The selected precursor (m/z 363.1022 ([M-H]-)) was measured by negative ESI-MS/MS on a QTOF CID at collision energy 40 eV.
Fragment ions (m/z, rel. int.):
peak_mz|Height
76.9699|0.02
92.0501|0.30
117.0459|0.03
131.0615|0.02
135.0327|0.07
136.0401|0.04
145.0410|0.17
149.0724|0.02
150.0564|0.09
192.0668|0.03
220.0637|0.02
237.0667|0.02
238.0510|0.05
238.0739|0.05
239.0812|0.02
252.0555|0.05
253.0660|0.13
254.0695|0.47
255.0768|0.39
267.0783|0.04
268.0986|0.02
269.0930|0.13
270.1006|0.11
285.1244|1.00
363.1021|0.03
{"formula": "C17H20N2O5S", "smiles": "COc1ccc(OC)c(CNC(=O)c2ccccc2NS(C)(=O)=O)c1"}
